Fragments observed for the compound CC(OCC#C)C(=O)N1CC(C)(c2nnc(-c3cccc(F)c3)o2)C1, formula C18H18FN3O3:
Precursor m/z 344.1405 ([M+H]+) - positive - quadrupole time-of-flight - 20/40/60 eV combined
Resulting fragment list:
205.0780|100 [C11H10FN2O+] 234.1045|31 [C12H13FN3O+] 344.1410|31 [C18H19FN3O3+] 177.0830|12 [C10H10FN2+] 162.0723|10 123.0259|8 260.1205|8 [C14H15FN3O+] 122.0406|8 288.1146|7 [C15H15FN3O2+] 95.0295|6 [C6H4F+] 83.0493|4 [C5H7O+] 243.0932|3
